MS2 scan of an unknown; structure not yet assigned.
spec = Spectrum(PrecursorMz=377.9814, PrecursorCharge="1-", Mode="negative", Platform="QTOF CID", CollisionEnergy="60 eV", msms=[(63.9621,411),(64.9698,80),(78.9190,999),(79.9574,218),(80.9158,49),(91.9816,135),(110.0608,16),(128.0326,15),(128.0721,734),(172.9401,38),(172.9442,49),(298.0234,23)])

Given [M-H]-, one obtains M = 377.9814 + 1.0073 = 378.9887 Da.
Allowing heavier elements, C13H15BrFNO4S fits at -0.6 ppm (RDBE 6).
Breaking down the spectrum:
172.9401 C6H3BrF-, loss of C7H11NO4S
128.0721 C6H10NO2-, loss of C7H4BrFO2S
91.9816 CH2NO2S-, loss of C12H12BrFO2
79.9574 O3S-, loss of C13H14BrFNO
78.9190 Br-, loss of C13H14FNO4S; bromide
64.9698 HO2S-, loss of C13H13BrFNO2
63.9621 O2S-, loss of C13H14BrFNO2
Explained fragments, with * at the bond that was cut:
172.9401 *c1ccc(Br)c(F)c1
128.0721 *N1CCCC(C(=O)O)C1
The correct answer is 1-[(4-bromo-3-fluorophenyl)methanesulfonyl]piperidine-3-carboxylic acid, C13H15BrFNO4S, SMILES O=C(O)C1CCCN(S(=O)(=O)Cc2ccc(Br)c(F)c2)C1.
Isomers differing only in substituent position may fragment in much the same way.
